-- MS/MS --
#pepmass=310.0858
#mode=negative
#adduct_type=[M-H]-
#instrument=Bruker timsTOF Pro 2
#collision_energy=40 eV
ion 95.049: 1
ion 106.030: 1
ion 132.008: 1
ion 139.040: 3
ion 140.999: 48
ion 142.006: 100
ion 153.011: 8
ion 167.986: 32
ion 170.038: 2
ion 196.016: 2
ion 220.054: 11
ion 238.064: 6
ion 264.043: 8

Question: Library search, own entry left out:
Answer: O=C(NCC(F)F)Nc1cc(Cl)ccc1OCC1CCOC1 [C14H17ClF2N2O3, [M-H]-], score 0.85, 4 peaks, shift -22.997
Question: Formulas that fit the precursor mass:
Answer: C15H18ClNO4 (+2.1 ppm), C17H9N7 (+3.6 ppm), C10H19Cl2N5O2 (+4.8 ppm); 50 CHNOPSFCl formulas within 10 ppm
Question: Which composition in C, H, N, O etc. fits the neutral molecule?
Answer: C15H18ClNO4
Question: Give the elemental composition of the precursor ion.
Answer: C15H17ClNO4-
Question: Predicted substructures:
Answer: carboxylic acid, amide, benzene ring, aryl chloride
Question: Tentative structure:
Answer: CCOc1cc(Cl)ccc1NC(=O)C1CCC(C(=O)O)C1
